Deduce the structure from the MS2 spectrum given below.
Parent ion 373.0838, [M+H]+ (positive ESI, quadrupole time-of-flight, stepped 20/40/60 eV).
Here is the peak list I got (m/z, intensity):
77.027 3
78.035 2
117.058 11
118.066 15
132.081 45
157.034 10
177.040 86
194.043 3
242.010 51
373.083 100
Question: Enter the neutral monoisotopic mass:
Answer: 372.0755
Question: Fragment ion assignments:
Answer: 242.010 C7H7F3NO3S+
Question: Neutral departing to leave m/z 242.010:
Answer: C9H9N
Question: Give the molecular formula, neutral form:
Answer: C16H15F3N2O3S
Question: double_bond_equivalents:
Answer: 9
Question: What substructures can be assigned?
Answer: aniline nitrogen, sulfonamide, benzene ring, pyridine, trifluoromethyl
Question: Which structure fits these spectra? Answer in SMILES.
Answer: CC1CN(S(=O)(=O)c2ccc(OCC(F)(F)F)nc2)c2ccccc21
